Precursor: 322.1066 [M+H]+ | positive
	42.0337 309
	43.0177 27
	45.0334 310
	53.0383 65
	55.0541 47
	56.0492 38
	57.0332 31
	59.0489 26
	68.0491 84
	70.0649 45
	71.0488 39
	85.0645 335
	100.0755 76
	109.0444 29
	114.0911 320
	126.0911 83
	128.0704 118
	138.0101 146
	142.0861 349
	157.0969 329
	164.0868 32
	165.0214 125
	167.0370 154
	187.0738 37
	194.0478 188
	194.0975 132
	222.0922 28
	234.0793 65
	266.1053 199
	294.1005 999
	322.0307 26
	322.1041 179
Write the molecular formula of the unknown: C14H16ClN5O2. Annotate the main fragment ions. 142.0861 C7H12NO2+; 128.0704 C6H10NO2+; 126.0911 C7H12NO+; 114.0911 C6H12NO+; 85.0645 C5H9O+; 68.0491 C4H6N+; 45.0334 C2H5O+; 42.0337 C2H4N+. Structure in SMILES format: O(C)C1(C)CN(C(=O)Cn2nnc(-c3ccc(Cl)cc3)n2)C1. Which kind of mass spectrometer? Orbitrap ID-X. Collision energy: NCE 15/20/60 merged.
